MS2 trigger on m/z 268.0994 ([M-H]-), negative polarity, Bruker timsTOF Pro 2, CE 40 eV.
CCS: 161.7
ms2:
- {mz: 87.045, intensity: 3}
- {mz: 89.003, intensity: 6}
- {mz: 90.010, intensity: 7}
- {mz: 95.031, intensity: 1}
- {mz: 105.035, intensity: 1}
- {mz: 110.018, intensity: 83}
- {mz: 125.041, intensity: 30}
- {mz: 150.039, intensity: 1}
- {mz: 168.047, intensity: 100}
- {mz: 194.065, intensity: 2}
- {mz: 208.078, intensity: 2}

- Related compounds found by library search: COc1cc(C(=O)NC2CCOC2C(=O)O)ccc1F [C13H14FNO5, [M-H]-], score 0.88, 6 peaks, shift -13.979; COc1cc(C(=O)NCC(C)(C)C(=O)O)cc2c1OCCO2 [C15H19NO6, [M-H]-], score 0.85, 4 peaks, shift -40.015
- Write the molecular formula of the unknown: C13H16FNO4
- Assign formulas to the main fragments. 168.047 C8H7FNO2-, 125.041 C7H6FO-, 110.018 C6H3FO-
- Which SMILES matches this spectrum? C(=O)(O)C(C)(C)CNC(=O)c1ccc(F)c(OC)c1
